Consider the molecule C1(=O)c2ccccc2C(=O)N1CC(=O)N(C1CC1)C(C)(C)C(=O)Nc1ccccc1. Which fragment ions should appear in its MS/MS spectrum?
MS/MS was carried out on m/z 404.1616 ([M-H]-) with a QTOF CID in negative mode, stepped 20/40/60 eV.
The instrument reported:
(92.051 658)
(124.077 55)
(132.046 287)
(146.025 160)
(153.068 261)
(160.041 944)
(160.077 53)
(181.098 547)
(217.135 999)
(283.073 112)
(311.104 583)
(404.162 728)
Collision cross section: 203.0
